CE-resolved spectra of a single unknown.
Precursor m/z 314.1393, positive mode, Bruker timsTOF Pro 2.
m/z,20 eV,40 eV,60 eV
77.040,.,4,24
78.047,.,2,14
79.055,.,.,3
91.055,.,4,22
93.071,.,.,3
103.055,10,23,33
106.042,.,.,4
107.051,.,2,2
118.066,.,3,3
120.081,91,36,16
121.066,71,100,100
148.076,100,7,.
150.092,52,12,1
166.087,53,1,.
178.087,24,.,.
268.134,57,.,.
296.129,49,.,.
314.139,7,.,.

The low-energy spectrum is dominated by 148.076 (C9H10NO+), the high-energy spectrum by 121.066 (C8H9O+).
Question: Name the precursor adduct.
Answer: [M+H]+
Question: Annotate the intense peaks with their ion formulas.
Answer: 296.129 C18H18NO3+; 268.134 C17H18NO2+; 178.087 C10H12NO2+; 166.087 C9H12NO2+; 150.092 C9H12NO+; 148.076 C9H10NO+; 121.066 C8H9O+; 120.081 C8H10N+
Question: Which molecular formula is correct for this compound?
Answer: C18H19NO4
Question: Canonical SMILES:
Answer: COc1ccc(CC(=O)NCC(C(=O)O)c2ccccc2)cc1
